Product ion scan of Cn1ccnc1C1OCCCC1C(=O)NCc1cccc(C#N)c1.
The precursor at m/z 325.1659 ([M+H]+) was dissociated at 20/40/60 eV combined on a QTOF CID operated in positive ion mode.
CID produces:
95.061:6[C5H7N2+] 107.062:11[C6H7N2+] 109.040:4[C5H5N2O+] 111.046:6[C6H7O2+] 116.050:7[C8H6N+] 120.069:5[C7H8N2+] 121.077:15[C7H9N2+] 122.085:12[C7H10N2+] 133.077:6[C8H9N2+] 147.093:8[C9H11N2+] 149.108:13[C9H13N2+] 165.067:4[C8H9N2O2+] 167.119:72[C9H15N2O+] 175.087:4[C10H11N2O+] 193.098:67[C10H13N2O2+] 307.156:3[C18H19N4O+] 325.167:100[C18H21N4O2+]
